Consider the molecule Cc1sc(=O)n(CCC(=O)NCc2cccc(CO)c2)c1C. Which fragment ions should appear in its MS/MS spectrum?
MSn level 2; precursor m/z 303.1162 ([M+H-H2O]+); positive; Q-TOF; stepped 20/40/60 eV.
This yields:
[303.1167, 85] [C16H19N2O2S+]
[182.0274, 30] [C8H8NO2S+]
[140.0168, 12] [C6H6NOS+]
[120.0812, 11] [C8H10N+]
[112.0218, 19] [C5H6NS+]
[105.0702, 100] [C8H9+]
[79.0544, 10] [C6H7+]
[77.0387, 11] [C6H5+]
